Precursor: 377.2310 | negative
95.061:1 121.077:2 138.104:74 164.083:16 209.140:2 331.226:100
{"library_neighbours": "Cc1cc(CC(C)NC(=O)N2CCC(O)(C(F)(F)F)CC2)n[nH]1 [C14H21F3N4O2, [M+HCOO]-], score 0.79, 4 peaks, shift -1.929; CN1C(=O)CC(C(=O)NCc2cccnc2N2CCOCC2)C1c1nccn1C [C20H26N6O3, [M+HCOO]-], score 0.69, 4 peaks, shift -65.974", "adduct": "[M+HCOO]-", "candidate_formulas": "C17H28N6O (+1.0 ppm), C17H36N2S2 (+2.4 ppm), C15H33N4O2P (-4.0 ppm), C21H32O3 (-7.1 ppm), C14H32N6OS (-9.1 ppm); 14 CHNOPSFCl formulas within 10 ppm", "formula": "C17H28N6O", "groups": "urea; pyrazole", "smiles": "C(C)c1nn(C)c(CC)c1CNC(=O)NC(C)Cc1cc(C)[nH]n1", "instrument": "Bruker timsTOF Pro 2", "collision_energy": "20 eV", "ccs": "194.3"}
